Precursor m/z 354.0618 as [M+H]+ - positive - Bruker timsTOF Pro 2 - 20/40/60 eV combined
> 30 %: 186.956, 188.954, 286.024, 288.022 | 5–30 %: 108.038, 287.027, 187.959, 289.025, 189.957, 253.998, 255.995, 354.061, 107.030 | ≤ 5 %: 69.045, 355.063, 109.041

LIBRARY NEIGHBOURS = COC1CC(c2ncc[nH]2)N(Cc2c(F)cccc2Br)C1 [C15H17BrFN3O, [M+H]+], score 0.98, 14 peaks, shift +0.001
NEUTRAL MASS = 353.0539
FORMULA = C15H17BrFN3O
FRAGMENTS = 286.024 C12H14BrFNO+, 253.998 C11H10BrFN+, 186.956 C7H5BrF+, 108.038 C7H5F+, 107.030 C7H4F+
SMILES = COC1CC(c2ncc[nH]2)N(Cc2ccc(F)cc2Br)C1
